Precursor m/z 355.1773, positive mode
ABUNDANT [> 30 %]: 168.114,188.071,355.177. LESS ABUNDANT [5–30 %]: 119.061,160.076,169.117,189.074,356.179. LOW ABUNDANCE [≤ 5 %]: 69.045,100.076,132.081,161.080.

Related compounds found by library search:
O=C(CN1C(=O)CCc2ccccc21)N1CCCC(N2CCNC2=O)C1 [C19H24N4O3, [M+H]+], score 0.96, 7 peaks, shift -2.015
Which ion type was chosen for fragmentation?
[M+H]+
Exact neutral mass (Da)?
354.1692
Molecular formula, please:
C19H22N4O3
Determine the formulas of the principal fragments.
188.071 C11H10NO2+; 168.114 C8H14N3O+; 160.076 C10H10NO+; 119.061 C7H7N2+
Report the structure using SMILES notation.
COC1CC(c2ncc[nH]2)N(C(=O)CN2C(=O)CCc3ccccc32)C1
MS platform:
Bruker timsTOF Pro 2
Collision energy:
20 eV
Collision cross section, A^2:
182.8
